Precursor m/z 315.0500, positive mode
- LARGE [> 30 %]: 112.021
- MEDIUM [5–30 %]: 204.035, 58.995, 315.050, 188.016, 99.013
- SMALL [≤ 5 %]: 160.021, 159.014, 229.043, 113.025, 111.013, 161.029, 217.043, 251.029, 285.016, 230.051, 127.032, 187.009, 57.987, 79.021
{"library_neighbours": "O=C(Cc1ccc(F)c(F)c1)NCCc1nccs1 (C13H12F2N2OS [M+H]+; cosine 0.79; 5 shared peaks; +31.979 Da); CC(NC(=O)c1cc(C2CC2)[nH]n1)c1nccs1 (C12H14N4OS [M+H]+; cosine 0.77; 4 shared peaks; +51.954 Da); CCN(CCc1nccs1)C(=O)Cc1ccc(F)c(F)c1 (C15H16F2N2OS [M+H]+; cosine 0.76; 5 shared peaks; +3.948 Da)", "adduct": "[M]+", "candidate_formulas": "C8H15Cl2N5O4 (+1.4 ppm), C15H13N3OS2 (+1.7 ppm), C12H11F6NS (-3.5 ppm), C14H9F4NO3 (-4.1 ppm); 37 CHNOPSFCl formulas within 5 ppm", "formula": "C15H13N3OS2", "fragments": "204.035 C10H8N2OS+, 188.016 C10H6NOS+, 160.021 C9H6NS+, 112.021 C5H6NS+, 99.013 C4H5NS+", "smiles": "O=C(NCCc1nccs1)c1cnc2c(S)cccc2c1", "instrument": "Orbitrap ID-X", "collision_energy": "NCE 20/30/60 merged"}
